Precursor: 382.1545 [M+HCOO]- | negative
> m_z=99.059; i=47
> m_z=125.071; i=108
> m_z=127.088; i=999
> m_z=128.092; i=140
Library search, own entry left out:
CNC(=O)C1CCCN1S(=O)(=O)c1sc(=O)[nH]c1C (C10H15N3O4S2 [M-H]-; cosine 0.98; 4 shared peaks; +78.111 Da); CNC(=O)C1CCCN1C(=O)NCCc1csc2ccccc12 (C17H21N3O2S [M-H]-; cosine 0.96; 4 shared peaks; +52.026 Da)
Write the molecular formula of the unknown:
C17H24ClN3O2
Annotated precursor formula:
C18H25ClN3O4-
Q: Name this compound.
N1-[2-(3-chlorophenyl)-2-methylpropyl]-N2-methylpyrrolidine-1,2-dicarboxamide
Identify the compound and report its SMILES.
CNC(=O)C1CCCN1C(=O)NCC(C)(C)c1cccc(Cl)c1
MS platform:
Bruker timsTOF Pro 2
Which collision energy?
60 eV
CCS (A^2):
191.0
